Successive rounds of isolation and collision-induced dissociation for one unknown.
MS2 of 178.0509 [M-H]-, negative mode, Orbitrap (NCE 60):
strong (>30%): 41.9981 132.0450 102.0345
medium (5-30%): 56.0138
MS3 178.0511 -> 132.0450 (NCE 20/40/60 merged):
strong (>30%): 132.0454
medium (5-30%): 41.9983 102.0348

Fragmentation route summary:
C9H8NO3- -(CH2O2)-> C8H6NO-
{"formula": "C9H9NO3", "np_class": "Amino acids and Peptides; Small peptides", "name": "Hippuric acid", "smiles": "O=C(O)CNC(=O)c1ccccc1"}
